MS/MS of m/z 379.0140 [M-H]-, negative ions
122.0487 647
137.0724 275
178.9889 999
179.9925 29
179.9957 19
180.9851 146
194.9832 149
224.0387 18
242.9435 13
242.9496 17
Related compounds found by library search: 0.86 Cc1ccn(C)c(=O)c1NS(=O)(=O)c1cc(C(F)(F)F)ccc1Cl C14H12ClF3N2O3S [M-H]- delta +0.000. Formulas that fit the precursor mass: C15H16ClF2O3PS (-0.4 ppm), C14H12ClF3N2O3S (+0.9 ppm), C12H20Cl2FO4PS (+8.4 ppm); 210 CHNOPSFCl formulas within 10 ppm. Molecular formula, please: C14H12ClF3N2O3S. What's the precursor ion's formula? C14H11ClF3N2O3S-. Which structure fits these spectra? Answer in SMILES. Cc1ccn(C)c(=O)c1NS(=O)(=O)c1cc(Cl)cc(C(F)(F)F)c1. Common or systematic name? 3-chloro-N-(1,4-dimethyl-2-oxo-1,2-dihydropyridin-3-yl)-5-(trifluoromethyl)benzene-1-sulfonamide. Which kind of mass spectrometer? Bruker timsTOF Pro 2. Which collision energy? 60 eV. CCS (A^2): 176.3.
